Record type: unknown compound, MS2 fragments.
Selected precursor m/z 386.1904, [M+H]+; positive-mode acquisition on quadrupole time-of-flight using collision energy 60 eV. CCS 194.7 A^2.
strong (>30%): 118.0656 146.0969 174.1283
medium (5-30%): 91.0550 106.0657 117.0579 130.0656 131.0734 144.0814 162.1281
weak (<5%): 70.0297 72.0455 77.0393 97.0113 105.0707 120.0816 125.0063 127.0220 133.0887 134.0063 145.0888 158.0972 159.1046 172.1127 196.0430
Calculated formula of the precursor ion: C21H28N3O2S+. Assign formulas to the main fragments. 174.1283 C12H16N+, 146.0969 C10H12N+, 118.0656 C8H8N+. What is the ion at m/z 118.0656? C8H8N+. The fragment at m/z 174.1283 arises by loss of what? C9H12N2O2S. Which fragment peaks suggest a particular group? 91.0550 = benzyl/tropylium. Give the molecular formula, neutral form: C21H27N3O2S. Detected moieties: aniline nitrogen; urea; benzene ring; piperidine; morpholine; thiophene. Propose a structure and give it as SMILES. O=C(NCc1ccccc1N1CCCCC1)N1CCOC(c2ccsc2)C1. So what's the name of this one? N-{[2-(piperidin-1-yl)phenyl]methyl}-2-(thiophen-3-yl)morpholine-4-carboxamide.
